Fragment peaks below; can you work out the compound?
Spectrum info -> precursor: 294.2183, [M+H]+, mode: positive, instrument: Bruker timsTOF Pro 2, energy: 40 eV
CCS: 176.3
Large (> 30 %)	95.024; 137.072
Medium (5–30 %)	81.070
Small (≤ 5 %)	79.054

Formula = C16H27N3O2
Name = N-(2-cyclohexyl-3-hydroxypropyl)-1-(propan-2-yl)-1H-pyrazole-3-carboxamide
Smiles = CC(C)n1ccc(C(=O)NCC(CO)C2CCCCC2)n1
